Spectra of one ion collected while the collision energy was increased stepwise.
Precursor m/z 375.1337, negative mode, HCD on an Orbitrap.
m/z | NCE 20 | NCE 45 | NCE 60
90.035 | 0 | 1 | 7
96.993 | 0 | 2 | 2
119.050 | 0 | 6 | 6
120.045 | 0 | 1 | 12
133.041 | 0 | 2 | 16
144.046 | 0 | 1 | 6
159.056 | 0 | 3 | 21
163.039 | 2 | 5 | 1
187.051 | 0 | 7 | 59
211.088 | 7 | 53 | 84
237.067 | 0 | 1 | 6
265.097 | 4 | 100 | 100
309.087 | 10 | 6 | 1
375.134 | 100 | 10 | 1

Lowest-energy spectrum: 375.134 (C22H19N2O4-) on top. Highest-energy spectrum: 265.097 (C16H13N2O2-) on top.
adduct: [M-H]-
fragments: 265.097 C16H13N2O2-, 211.088 C13H11N2O-, 159.056 C9H7N2O-, 133.041 C7H5N2O-, 120.045 C7H6NO-
formula: C22H20N2O4
name: 2-oxo-N-{3-[(phenylcarbonyl)amino]phenyl}hexahydro-2H-3,5-methanocyclopenta[b]furan-7-carboxamide
smiles: O=C(Nc1cccc(NC(=O)C2C3CC4OC(=O)C2C4C3)c1)c1ccccc1
